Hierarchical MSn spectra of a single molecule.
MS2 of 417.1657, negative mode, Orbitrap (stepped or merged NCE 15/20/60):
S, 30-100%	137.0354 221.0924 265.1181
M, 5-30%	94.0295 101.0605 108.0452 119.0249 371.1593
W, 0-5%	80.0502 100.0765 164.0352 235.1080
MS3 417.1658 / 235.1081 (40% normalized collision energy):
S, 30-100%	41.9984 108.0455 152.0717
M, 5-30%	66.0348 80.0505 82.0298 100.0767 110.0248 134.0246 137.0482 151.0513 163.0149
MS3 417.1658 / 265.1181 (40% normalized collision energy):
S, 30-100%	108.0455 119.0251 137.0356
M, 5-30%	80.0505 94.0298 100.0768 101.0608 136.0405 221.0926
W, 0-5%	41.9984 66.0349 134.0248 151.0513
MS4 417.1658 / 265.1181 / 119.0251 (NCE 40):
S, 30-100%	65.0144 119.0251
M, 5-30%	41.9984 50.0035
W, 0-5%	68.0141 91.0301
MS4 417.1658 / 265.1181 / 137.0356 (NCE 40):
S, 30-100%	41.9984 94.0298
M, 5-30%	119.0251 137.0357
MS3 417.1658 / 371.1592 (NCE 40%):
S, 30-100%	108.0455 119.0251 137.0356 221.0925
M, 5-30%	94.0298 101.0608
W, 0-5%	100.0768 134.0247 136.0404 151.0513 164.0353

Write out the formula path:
C21H25N2O7-, minus C9H10O4 gives C12H15N2O3-
C21H25N2O7-, minus C8H8O3 gives C13H17N2O4-
C21H25N2O7-, minus CH2O2 gives C20H23N2O5-
1. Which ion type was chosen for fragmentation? [M+HCOO]-
2. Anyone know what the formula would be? C20H24N2O5
3. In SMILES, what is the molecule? CC(C)CC(=O)NCCn1cc(C(=O)O)c(=O)cc1C(O)c1ccccc1
